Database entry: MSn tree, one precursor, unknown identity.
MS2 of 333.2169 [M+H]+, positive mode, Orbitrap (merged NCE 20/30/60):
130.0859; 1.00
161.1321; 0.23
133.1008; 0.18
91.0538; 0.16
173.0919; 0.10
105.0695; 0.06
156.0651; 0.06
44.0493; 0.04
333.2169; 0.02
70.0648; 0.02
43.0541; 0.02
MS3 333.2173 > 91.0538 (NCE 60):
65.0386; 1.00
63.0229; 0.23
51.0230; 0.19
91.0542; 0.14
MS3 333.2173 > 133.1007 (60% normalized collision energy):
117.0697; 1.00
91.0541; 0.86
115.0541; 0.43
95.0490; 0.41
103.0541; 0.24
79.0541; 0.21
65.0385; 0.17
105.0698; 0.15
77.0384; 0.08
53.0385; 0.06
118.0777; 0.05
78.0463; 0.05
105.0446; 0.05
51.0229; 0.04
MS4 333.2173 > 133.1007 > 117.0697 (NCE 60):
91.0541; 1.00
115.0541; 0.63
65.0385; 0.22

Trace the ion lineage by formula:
C19H29N2O3+ -(C9H16N2O3)-> C10H13+ -(CH4)-> C9H9+
FORMULA: C19H28N2O3
SMILES: CCC(NC(=O)N1CC2COCC(C1)O2)c1ccc(C(C)C)cc1
NAME: N-{1-[4-(propan-2-yl)phenyl]propyl}-3,9-dioxa-7-azabicyclo[3.3.1]nonane-7-carboxamide
